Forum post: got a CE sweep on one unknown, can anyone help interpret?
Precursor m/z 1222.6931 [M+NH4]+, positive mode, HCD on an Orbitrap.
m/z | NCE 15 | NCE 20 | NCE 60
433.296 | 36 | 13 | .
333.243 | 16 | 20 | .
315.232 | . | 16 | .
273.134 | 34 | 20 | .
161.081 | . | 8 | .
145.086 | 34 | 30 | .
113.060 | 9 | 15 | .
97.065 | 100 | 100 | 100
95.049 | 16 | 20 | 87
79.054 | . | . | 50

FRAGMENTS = 433.296 C26H41O5+, 333.243 C21H33O3+, 97.065 C6H9O+, 79.054 C6H7+
FORMULA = C60H100O24
SMILES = CC=C(C)C(=O)OC(C)C1CCC2(O)C3CCC4CC(OC5CC(OC)C(OC6CC(OC)C(OC7CC(OC)C(OC8OC(C)C(OC9OC(CO)C(O)C(O)C9O)C(OC)C8O)C(C)O7)C(C)O6)C(C)O5)CCC4(C)C3C(O)C(O)C12C
